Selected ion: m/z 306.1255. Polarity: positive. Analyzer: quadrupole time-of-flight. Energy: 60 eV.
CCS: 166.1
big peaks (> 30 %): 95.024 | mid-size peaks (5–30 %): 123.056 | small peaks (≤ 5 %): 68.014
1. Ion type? [M+H]+
2. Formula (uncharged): C15H16FN3O3
3. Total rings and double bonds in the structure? 9
4. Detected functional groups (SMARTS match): carboxylic acid; amide; benzene ring; pyrazole; aryl fluoride
5. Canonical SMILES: CCn1cc(C(=O)NC(Cc2ccc(F)cc2)C(=O)O)cn1
